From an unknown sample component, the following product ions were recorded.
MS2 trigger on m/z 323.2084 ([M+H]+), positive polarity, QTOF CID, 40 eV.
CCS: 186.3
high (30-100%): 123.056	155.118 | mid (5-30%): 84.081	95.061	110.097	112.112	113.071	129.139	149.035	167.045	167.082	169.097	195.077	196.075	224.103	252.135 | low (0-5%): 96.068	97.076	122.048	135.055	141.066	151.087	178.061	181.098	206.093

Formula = C16H26N4O3
Smiles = CCOC(=O)c1cc(NC(=O)NCCCN2CCCC2)cn1C
